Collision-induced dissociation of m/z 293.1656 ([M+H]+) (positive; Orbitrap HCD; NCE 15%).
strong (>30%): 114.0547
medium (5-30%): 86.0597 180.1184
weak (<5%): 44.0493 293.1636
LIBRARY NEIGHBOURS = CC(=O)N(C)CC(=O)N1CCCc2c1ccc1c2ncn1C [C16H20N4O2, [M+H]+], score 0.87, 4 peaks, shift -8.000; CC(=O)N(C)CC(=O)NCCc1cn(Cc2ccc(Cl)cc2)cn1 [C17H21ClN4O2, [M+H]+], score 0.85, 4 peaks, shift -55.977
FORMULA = C16H21FN2O2
PRECURSOR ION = C16H22FN2O2+
FRAGMENTS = 180.1184 C11H15FN+; 114.0547 C5H8NO2+; 86.0597 C4H8NO+
SMILES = CC(=O)N(C)CC(=O)N1CCCC1Cc1cccc(F)c1
